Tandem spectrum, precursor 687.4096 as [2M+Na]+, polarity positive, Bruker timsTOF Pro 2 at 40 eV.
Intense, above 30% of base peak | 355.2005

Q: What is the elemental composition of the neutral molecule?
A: C19H28N2O3
